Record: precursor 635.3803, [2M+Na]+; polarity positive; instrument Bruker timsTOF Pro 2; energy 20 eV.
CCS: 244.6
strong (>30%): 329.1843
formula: C17H26N2O3
fragments: 329.1843 C17H26N2NaO3+
rdbe: 6
